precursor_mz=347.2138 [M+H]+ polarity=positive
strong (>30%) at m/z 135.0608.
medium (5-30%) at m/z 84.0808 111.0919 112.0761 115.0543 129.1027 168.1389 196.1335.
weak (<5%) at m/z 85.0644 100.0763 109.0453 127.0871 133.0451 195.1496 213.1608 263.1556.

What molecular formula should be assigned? C20H27FN2O2. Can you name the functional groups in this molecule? amide; benzene ring; piperidine; aryl fluoride. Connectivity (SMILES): CC(C)(C)C(=O)N1CCCC(C(=O)NC2CCc3c(F)cccc32)C1. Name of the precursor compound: 1-(2,2-dimethylpropanoyl)-N-(4-fluoro-2,3-dihydro-1H-inden-1-yl)piperidine-3-carboxamide. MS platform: Bruker timsTOF Pro 2. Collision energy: 40 eV. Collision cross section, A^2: 187.0.
